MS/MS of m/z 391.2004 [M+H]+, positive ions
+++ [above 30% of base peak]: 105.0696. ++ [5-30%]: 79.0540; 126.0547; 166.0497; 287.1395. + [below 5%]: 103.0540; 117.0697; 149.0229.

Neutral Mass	390.1943
Formula	C24H26N2O3
Fragments	287.1395 C16H19N2O3+, 166.0497 C8H8NO3+, 126.0547 C6H8NO2+, 105.0696 C8H9+, 103.0540 C8H7+, 79.0540 C6H7+
Groups	amide, benzene ring, pyridine
Smiles	Cc1ccc(COc2cn(CC(=O)NCCc3ccccc3)c(C)cc2=O)cc1
Instrument	Orbitrap ID-X
Collision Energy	NCE 60%
